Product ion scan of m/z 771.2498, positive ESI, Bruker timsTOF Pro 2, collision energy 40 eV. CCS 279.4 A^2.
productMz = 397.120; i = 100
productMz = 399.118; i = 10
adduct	[2M+Na]+
formula	C19H22N2O4S
